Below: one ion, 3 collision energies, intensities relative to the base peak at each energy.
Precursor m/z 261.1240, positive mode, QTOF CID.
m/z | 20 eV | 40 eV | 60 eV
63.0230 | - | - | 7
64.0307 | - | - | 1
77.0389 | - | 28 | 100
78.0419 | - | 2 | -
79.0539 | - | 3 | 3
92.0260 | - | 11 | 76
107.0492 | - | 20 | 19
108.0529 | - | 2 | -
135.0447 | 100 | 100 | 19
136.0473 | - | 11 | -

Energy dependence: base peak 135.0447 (C8H7O2+) at low CE -> 77.0389 (C6H5+) at high CE.
Adduct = [M+H]+
Fragments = 135.0447 C8H7O2+; 107.0492 C7H7O+; 92.0260 C6H4O+; 77.0389 C6H5+
Formula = C14H16N2O3
Smiles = COc1ccc(C(=O)N(C)Cc2cc(C)on2)cc1
